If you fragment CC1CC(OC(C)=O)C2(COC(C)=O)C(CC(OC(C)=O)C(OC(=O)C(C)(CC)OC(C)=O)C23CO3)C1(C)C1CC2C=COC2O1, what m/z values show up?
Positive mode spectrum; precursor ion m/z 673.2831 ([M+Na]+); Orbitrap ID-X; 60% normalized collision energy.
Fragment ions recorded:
mass | I(rel)
--- | ---
83.0489 | 100
69.0332 | 97
55.0541 | 74
73.0644 | 73
81.0332 | 69
131.0854 | 65
105.0697 | 54
143.0853 | 49
111.0437 | 48
171.1167 | 46
91.0540 | 43
157.1012 | 43
